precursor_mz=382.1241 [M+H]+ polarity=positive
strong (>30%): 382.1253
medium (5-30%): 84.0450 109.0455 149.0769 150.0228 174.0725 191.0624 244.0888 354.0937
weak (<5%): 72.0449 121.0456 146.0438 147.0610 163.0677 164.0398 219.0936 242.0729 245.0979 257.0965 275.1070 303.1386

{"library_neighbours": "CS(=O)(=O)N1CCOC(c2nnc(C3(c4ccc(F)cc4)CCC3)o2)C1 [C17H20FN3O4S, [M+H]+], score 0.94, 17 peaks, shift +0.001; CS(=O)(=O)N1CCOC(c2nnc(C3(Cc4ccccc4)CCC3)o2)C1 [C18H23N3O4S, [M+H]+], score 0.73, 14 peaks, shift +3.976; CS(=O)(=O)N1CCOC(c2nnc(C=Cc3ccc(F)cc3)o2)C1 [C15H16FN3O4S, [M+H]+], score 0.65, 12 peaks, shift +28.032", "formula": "C17H20FN3O4S", "fragments": "354.0937 C15H17FN3O4S+, 191.0624 C10H8FN2O+, 150.0228 C4H8NO3S+, 149.0769 C10H10F+, 84.0450 C4H6NO+", "neutral_losses": "C2H4 (ethylene) to 354.0937", "diagnostic_ions": "109.0455 = fluorobenzyl", "smiles": "CS(=O)(=O)N1CCOC(c2nnc(C3(c4cccc(F)c4)CCC3)o2)C1", "name": "2-{5-[1-(3-fluorophenyl)cyclobutyl]-1,3,4-oxadiazol-2-yl}-4-methanesulfonylmorpholine", "instrument": "Bruker timsTOF Pro 2", "collision_energy": "stepped 20/40/60 eV", "ccs": "183.6"}
